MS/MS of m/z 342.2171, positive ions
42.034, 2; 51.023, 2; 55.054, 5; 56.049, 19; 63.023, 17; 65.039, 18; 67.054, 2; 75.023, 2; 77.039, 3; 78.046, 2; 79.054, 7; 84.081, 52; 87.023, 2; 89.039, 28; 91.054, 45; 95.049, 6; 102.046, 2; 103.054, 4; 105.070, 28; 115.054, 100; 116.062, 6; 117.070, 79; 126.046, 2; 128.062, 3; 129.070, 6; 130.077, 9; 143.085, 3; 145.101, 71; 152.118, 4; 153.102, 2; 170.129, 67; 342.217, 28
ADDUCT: [M+H]+
CANDIDATE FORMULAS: C20H27N3O2 (-1.5 ppm), C13H24FN9O (+3.0 ppm), C13H32FN5S2 (+4.4 ppm); 15 CHNOPSFCl formulas within 5 ppm
FORMULA: C20H27N3O2
FRAGMENTS: 170.129 C8H16N3O+; 145.101 C11H13+; 117.070 C9H9+; 115.054 C9H7+; 84.081 C5H10N+
DIAGNOSTIC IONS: 84.081 = tetrahydropyridinium (piperidine type)
GROUPS: amide; urea; benzene ring; piperidine
SMILES: Cc1ccccc1C1(C(=O)N2CCCC(N3CCNC3=O)C2)CCC1
INSTRUMENT: Orbitrap ID-X, MSn scans merged into one pseudo-MS2
COLLISION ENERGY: merged NCE 20/30/40/60
